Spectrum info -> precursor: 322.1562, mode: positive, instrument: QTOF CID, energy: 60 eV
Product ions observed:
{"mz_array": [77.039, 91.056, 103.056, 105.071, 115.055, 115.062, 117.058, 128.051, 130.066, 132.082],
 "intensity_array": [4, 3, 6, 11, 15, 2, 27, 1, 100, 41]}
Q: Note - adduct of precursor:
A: [M+H]+
Q: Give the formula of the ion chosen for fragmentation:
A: C19H20N3O2+
Q: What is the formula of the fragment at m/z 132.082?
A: C9H10N+
Q: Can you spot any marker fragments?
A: 91.056 = benzyl/tropylium; 77.039 = phenyl
Q: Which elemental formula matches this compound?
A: C19H19N3O2
Q: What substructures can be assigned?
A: amide, lactam, secondary amine, benzene ring
Q: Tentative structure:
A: O=C1CCc2ccc(NC(=O)C3Cc4ccccc4CN3)cc2N1
